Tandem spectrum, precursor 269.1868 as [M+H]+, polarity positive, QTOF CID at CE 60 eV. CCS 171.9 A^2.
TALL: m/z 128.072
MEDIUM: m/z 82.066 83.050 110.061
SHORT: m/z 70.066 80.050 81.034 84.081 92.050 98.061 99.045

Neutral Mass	268.1787
Candidate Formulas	C14H24N2O3 (+3.1 ppm), C12H26F2N2S (+3.9 ppm), C12H21FN6 (-6.2 ppm), C14H27ClF2 (+9.7 ppm); 10 CHNOPSFCl formulas within 10 ppm
Formula	C14H24N2O3
Fragments	128.072 C6H10NO2+; 110.061 C6H8NO+; 83.050 C5H7O+; 82.066 C5H8N+; 70.066 C4H8N+
Diagnostic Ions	70.066 = pyrrolinium (proline/pyrrolidine immonium)
Name	1-{[(4-methylcyclohexyl)carbamoyl]methyl}pyrrolidine-3-carboxylic acid
Smiles	C(=O)(O)C1CCN(CC(=O)NC2CCC(C)CC2)C1
